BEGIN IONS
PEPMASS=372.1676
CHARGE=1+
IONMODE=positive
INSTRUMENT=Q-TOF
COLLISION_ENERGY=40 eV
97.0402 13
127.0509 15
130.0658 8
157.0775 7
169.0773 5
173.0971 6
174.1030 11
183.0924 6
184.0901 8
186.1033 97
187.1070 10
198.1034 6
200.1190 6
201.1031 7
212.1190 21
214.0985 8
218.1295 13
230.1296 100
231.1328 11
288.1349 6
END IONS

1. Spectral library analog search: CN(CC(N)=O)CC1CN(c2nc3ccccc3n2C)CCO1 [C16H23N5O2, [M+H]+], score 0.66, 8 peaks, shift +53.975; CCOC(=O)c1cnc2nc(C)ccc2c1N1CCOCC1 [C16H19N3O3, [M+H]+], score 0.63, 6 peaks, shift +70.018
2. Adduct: [M+H]+
3. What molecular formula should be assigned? C18H21N5O4
4. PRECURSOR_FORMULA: C18H22N5O4+
5. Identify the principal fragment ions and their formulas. 230.1296 C13H16N3O+; 212.1190 C13H14N3+; 186.1033 C11H12N3+; 127.0509 C5H7N2O2+; 97.0402 C4H5N2O+
6. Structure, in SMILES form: Cc1noc(COCC(=O)Nc2cc(-c3ccccc3C)nn2CCO)n1
